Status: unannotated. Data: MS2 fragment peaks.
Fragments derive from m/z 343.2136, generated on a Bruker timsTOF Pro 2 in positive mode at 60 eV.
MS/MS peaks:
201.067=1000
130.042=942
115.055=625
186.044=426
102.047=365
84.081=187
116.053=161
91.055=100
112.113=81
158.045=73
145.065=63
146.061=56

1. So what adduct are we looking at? [M+H]+
2. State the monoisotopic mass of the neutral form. 342.2056
3. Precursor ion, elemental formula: C19H27N4O2+
4. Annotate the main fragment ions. 201.067 C11H9N2O2+; 186.044 C10H6N2O2+; 84.081 C5H10N+
5. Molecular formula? C19H26N4O2
6. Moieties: amide; methoxy; tertiary amine; benzene ring; pyrazole
7. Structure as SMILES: COc1ccccc1-c1cc(C(=O)N(C)CC2(N(C)C)CCC2)[nH]n1
